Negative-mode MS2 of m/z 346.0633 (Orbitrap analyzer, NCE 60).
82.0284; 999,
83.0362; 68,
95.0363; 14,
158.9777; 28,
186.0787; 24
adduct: [M-H]-
formula: C16H15Cl2N5
smiles: Clc1cccc(Cl)c1CNc1ccc(CNc2ncn[nH]2)cc1
name: N-{4-[(2,6-dichlorobenzyl)amino]benzyl}-1H-1,2,4-triazol-5-amine
